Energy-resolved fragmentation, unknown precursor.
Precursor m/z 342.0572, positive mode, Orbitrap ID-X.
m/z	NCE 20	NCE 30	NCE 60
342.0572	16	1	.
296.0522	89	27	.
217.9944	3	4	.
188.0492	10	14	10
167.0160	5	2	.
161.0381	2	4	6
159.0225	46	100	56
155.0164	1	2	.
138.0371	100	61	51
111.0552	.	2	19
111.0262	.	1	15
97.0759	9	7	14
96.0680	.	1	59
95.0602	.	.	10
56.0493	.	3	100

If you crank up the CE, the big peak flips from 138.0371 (C7H8NS+) to 56.0493 (C3H6N+).
- Ionized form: [M+H]+
- Fragment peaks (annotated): 296.0522 C12H14N3O2S2+, 188.0492 C6H10N3O2S+, 159.0225 C5H7N2O2S+, 138.0371 C7H8NS+, 111.0262 C6H7S+, 97.0759 C5H9N2+, 96.0680 C5H8N2+, 95.0602 C5H7N2+
- So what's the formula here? C13H15N3O4S2
- Which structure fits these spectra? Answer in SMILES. Cc1c(S(=O)(=O)N2CCc3sccc3C2C(=O)O)cnn1C
- What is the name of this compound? 5-[(1,5-dimethyl-1H-pyrazol-4-yl)sulfonyl]-4H,5H,6H,7H-thieno[3,2-c]pyridine-4-carboxylic acid
